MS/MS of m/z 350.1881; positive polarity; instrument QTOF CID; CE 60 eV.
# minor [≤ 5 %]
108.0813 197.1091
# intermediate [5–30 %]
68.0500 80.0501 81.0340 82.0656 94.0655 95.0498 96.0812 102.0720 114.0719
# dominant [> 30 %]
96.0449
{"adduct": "[M+H]+", "fragments": "114.0719 C6H9FN+, 96.0449 C5H6NO+, 94.0655 C6H8N+, 81.0340 C5H5O+, 68.0500 C4H6N+", "formula": "C18H24FN3O3", "smiles": "Cc1cc(CN2CC(F)CC2CN(C)C(=O)CCc2ccoc2)on1"}
